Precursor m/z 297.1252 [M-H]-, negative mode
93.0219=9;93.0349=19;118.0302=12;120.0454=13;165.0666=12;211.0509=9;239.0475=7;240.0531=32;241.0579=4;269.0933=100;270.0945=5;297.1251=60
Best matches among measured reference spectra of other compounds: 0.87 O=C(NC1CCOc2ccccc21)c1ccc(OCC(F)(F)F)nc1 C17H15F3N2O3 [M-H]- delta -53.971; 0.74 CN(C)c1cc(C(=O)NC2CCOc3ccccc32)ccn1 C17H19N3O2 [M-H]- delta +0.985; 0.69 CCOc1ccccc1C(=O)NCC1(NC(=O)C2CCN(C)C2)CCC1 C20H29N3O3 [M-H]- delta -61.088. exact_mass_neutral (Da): 298.1317. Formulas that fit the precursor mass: C11H24Cl2N4O (-0.8 ppm), C14H19FN2O4 (-1.4 ppm), C17H18N2O3 (+2.5 ppm), C17H18F4 (-6.7 ppm), C11H23ClN2O5 (+9.8 ppm); 33 CHNOPSFCl formulas within 10 ppm. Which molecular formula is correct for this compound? C17H18N2O3. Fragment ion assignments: 269.0933 C15H13N2O3-, 240.0531 C13H8N2O3-, 93.0349 C6H5O-. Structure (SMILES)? CCOc1ccc(C(=O)NC2CCOc3ccccc32)cn1. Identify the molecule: N-(3,4-dihydro-2H-1-benzopyran-4-yl)-6-ethoxypyridine-3-carboxamide. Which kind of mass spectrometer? Bruker timsTOF Pro 2. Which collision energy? 20/40/60 eV combined. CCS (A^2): 177.5.
